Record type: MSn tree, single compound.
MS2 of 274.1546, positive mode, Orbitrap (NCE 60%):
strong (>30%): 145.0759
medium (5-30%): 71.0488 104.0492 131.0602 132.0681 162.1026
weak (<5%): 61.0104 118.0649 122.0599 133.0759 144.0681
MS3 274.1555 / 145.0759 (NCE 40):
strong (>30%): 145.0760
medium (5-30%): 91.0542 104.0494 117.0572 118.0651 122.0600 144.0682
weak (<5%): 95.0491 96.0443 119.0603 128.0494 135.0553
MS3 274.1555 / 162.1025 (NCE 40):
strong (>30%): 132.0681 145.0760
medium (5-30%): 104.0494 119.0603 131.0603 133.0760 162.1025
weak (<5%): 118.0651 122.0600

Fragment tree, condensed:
C15H20N3O2+, minus C6H11NO2 gives C9H9N2+
C15H20N3O2+, minus C6H8O2 gives C9H12N3+
ADDUCT: [M+H]+
FORMULA: C15H19N3O2
SMILES: O=C(CC1CCCO1)NCCc1c[nH]c2ncccc12
